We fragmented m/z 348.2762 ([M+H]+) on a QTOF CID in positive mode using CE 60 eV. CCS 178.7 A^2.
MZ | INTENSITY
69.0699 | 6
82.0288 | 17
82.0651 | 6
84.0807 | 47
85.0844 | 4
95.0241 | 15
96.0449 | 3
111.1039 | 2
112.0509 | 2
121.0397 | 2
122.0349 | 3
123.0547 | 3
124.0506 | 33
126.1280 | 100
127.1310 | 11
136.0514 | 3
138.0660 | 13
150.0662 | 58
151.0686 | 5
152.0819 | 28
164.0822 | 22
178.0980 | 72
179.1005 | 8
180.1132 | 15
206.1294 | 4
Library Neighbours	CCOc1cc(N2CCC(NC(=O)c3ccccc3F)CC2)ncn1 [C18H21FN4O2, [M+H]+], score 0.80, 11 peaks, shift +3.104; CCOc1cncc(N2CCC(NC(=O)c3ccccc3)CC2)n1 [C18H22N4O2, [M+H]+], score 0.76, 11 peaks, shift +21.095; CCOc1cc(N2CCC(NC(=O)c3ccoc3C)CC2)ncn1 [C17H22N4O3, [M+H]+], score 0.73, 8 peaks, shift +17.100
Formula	C19H33N5O
Precursor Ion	C19H34N5O+
Fragments	178.0980 C9H12N3O+, 150.0662 C7H8N3O+, 126.1280 C8H16N+, 124.0506 C5H6N3O+, 84.0807 C5H10N+
Groups	tertiary amine, piperidine, pyrimidine
Smiles	CCOc1ccnc(N2CCCN(CCN3CCC(C)CC3)CC2)n1
